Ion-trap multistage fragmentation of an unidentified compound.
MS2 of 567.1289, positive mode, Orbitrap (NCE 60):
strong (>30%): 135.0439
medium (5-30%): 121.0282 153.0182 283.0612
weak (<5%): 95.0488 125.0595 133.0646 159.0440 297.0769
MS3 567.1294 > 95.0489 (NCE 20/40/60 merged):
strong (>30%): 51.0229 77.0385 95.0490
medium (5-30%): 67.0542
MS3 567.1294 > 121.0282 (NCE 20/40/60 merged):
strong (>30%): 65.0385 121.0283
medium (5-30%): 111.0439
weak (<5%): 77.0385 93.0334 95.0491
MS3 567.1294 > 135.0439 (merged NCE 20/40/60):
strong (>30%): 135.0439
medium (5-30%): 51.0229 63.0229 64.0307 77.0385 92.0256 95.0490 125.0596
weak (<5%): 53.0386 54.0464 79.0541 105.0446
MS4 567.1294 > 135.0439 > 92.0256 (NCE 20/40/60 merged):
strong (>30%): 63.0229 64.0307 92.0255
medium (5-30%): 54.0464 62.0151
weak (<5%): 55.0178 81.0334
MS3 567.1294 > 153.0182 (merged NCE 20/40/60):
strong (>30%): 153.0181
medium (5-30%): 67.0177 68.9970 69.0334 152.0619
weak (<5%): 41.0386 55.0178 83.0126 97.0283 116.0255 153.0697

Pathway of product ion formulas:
C32H23O10+ -(C26H16O9)-> C6H7O+
C32H23O10+ -(C24H16O8)-> C8H7O2+ -(C2H3O)-> C6H4O+
Adduct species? [M+H]+
What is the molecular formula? C32H22O10
Pathway/superclass/class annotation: Shikimates and Phenylpropanoids > Flavonoids
Q: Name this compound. Isoginkgetin
Proposed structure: COc1ccc(-c2cc(=O)c3c(O)cc(O)c(-c4cc(-c5cc(=O)c6c(O)cc(O)cc6o5)ccc4OC)c3o2)cc1
Natural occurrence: Ginkgo biloba, Podocarpus neriifolius and 2 more
